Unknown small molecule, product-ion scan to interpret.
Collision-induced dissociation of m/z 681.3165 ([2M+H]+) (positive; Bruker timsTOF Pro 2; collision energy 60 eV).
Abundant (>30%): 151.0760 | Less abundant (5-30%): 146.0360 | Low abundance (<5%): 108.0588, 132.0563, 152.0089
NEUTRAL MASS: 340.1535
FRAGMENTS: 151.0760 C9H11O2+, 146.0360 C7H4N3O+
FORMULA: C18H20N4O3
SMILES: CCN(Cc1ccc(OC)c(OC)c1)C(=O)c1ccc2[nH]nnc2c1
